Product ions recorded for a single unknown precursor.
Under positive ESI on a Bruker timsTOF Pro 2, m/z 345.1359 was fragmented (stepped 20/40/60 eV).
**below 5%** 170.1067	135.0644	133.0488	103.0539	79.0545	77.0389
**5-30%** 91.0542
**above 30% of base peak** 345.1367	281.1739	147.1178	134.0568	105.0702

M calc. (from [M+Na]+): 345.1359 - 22.9892 = 322.1467 Da
Accurate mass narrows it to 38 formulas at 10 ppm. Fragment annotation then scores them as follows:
C13H16F2N8 +0.2 ppm, 86%
C15H22N4O2S +1.0 ppm, 100%
C12H23FN4O3S -2.5 ppm, 99%
C13H27N2O3PS -4.1 ppm, 99%
Tie-break: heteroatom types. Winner C15H22N4O2S (+1.0 ppm, RDBE 7); runner-up C12H23FN4O3S needs more element kinds.
With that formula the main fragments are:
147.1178 C11H15+, loss of C4H7N4NaO2S
135.0644 C4H8N4Na+, loss of C11H14O2S
105.0702 C8H9+, loss of C7H13N4NaO2S
91.0542 C7H7+, loss of C8H15N4NaO2S; benzyl/tropylium
We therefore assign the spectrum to CC(C)Cc1ccc(CS(=O)(=O)C(C)c2nnnn2C)cc1, a compound of formula C15H22N4O2S.
Stereochemistry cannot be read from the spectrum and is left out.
